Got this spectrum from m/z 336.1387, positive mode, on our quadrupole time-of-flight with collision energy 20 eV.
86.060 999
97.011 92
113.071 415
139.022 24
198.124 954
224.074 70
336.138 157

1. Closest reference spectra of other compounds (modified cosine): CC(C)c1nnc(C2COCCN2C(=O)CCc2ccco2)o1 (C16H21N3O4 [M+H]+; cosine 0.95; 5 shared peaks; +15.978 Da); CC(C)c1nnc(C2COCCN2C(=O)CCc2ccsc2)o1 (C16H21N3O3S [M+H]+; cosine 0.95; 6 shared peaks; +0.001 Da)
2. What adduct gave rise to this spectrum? [M+H]+
3. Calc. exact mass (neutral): 335.1304
4. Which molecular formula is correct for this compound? C16H21N3O3S
5. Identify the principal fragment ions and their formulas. 224.074 C11H14NO2S+; 198.124 C9H16N3O2+; 113.071 C5H9N2O+; 97.011 C5H5S+; 86.060 C4H8NO+
6. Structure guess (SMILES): CC(C)c1nnc(C2COCCN2C(=O)CCc2cccs2)o1
